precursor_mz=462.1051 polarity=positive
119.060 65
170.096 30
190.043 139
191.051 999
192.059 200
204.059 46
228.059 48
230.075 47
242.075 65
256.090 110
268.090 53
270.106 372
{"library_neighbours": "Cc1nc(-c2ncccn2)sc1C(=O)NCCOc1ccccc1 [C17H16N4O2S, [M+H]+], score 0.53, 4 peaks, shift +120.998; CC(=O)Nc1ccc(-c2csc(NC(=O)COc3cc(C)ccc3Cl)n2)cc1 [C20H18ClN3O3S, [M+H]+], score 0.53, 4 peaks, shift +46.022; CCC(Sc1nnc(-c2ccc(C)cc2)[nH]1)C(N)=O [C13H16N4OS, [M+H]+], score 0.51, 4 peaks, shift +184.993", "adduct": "[M+H]+", "formula": "C22H21ClFN3O3S", "class": "Phenol ethers", "groups": "carboxylic acid, benzene ring, pyridine, thiazole, aryl fluoride, aryl chloride", "smiles": "O=C(O)C1(Cc2cccc(Nc3nccs3)n2)CCC(Oc2cccc(Cl)c2F)CC1", "instrument": "Orbitrap ID-X", "collision_energy": "NCE 60%"}
